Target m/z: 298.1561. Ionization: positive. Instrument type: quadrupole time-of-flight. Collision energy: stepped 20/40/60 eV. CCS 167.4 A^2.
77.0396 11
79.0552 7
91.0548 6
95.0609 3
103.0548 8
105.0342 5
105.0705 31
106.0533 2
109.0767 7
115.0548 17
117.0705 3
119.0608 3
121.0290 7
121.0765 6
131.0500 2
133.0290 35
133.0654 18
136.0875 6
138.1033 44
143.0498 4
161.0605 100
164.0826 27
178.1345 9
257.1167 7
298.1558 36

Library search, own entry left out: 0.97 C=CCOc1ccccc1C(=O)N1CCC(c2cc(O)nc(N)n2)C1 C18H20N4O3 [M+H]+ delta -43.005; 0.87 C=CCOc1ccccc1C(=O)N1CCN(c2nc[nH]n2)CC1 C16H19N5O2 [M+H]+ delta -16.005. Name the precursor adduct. [M+H]+. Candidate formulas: C17H19N3O2 (+3.7 ppm), C9H24ClN7S (-4.8 ppm), C22H19N (-9.8 ppm); 22 CHNOPSFCl formulas within 10 ppm. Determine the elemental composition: C17H19N3O2. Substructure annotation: amide, benzene ring, pyrrolidine, imidazole. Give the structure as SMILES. C=CCOc1ccccc1C(=O)N1CCC(c2ncc[nH]2)C1.
